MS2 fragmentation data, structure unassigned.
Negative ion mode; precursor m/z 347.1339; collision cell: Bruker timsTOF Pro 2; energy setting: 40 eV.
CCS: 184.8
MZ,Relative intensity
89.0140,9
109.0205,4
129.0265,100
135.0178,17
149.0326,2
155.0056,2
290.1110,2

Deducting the [M-H]- adduct from the precursor gives 347.1339 + 1.0073 = 348.1412 Da.
Taking C14H19F3N4O3 from the 72 candidates at 10 ppm (+0.7 ppm error, RDBE 6).
Which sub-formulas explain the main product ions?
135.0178 C4H2F3N2-, loss of C10H16N2O3
129.0265 C5H3F2N2-, loss of C9H15FN2O3
109.0205 C5H2FN2-, loss of C9H16F2N2O3
89.0140 C5HN2-, loss of C9H17F3N2O3
Confirmed: CNC(=O)C1(COC)CCCN1C(=O)Cn1ccc(C(F)(F)F)n1 (C14H19F3N4O3).
Stereo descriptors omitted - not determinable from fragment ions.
